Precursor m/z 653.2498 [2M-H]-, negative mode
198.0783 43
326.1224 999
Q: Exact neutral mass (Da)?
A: 327.1282
Q: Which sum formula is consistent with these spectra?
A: C16H19F2NO4
Q: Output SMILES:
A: c1(C)cc(F)c(C(=O)NCC(C(=O)O)C2CCOCC2)c(F)c1
Q: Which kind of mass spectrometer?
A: Bruker timsTOF Pro 2
Q: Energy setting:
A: 20/40/60 eV combined
Q: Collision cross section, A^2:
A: 238.5
